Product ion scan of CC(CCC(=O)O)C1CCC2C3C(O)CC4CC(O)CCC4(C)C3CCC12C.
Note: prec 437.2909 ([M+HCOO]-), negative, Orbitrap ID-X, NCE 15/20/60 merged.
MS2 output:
- >30%: 391.285
- 5-30%: 44.998	437.291
